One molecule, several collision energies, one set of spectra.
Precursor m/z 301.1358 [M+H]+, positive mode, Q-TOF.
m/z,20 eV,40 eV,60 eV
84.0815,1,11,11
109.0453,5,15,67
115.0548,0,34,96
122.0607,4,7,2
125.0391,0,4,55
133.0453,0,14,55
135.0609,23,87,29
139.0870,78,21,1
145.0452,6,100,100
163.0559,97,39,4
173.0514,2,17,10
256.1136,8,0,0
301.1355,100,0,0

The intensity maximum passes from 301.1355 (C17H18FN2O2+) at low energy to 145.0452 (C10H6F+) at high energy.
Formula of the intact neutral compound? C17H17FN2O2. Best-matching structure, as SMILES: C(=O)(Nc1noc2c1CCCC2)C1CC1c1ccc(F)cc1.
